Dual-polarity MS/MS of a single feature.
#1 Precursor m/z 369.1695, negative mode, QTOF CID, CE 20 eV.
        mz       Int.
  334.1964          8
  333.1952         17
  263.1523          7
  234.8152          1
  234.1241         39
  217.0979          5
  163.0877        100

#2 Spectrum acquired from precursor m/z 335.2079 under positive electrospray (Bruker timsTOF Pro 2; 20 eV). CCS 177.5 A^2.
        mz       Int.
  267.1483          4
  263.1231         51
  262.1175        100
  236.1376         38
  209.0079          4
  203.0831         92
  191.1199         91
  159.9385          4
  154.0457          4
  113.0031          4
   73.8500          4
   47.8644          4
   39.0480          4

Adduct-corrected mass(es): 334.2001 from 369.1695 as [M+Cl]-; 334.2006 from 335.2079 as [M+H]+.
formula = C17H26N4O3
fragments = from the [M+H]+ precursor, 203.0831 C11H11N2O2+; 191.1199 C11H15N2O+
smiles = Cc1cccc(N(CCC(N)=O)CC(=O)NC(=O)NC(C)(C)C)c1
name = 3-({2-[(tert-butylcarbamoyl)amino]-2-oxoethyl}(3-methylphenyl)amino)propanamide
